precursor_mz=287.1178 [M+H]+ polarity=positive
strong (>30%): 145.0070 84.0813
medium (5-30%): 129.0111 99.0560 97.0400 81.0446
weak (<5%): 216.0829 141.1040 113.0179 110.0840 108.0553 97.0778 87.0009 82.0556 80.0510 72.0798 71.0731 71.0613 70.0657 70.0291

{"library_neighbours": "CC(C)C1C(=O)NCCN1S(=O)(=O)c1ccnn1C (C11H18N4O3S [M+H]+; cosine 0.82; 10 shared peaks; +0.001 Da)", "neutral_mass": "286.1100", "formula": "C11H18N4O3S", "diagnostic_ions": "72.0798 = valine immonium", "smiles": "CC(C)C1C(=O)NCCN1S(=O)(=O)c1cnn(C)c1", "instrument": "Bruker timsTOF Pro 2", "collision_energy": "60 eV", "ccs": "183.2"}
